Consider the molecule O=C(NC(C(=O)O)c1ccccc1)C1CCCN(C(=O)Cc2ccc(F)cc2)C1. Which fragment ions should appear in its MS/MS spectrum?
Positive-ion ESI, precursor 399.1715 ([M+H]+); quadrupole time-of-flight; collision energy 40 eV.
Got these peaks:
(112.0760,100) C6H10NO+
(84.0813,55) C5H10N+
(109.0449,22) C7H6F+
(220.1137,20) C13H15FNO+
(106.0654,8) C7H8N+
(248.1084,6) C14H15FNO2+
CCS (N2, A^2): 192.9
